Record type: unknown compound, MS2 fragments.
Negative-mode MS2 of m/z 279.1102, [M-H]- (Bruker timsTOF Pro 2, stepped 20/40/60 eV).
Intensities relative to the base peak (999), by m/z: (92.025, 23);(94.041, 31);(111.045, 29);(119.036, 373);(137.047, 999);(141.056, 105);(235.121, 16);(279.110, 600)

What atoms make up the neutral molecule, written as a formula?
C12H16N4O4
Structure, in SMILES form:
Nc1nccnc1C(=O)NC1(CC(=O)O)CCOCC1
Title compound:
2-[4-(3-aminopyrazine-2-amido)oxan-4-yl]acetic acid
